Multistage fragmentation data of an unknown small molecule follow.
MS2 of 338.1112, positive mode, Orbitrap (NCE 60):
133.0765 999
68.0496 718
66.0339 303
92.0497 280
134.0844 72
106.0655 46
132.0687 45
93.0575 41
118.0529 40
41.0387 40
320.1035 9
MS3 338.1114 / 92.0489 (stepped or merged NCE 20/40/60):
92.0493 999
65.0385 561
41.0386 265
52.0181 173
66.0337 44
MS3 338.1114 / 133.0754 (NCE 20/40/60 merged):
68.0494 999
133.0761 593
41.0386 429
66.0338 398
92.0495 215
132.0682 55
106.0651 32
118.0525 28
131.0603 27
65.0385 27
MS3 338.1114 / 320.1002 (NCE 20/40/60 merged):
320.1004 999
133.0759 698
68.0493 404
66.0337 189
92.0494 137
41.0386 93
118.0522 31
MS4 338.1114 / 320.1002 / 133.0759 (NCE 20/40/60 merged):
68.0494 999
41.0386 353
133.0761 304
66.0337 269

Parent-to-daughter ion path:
C16H15F3N3O2+, minus C10H9F3N2O2 gives C6H6N+
C16H15F3N3O2+, minus C8H6F3NO2 gives C8H9N2+
C16H15F3N3O2+, minus H2O gives C16H13F3N3O+, minus C8H4F3NO gives C8H9N2+
adduct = [M+H]+
formula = C16H14F3N3O2
smiles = Cc1cc(C(=O)Nc2ccccc2OC(F)(F)F)nc(C2CC2)n1
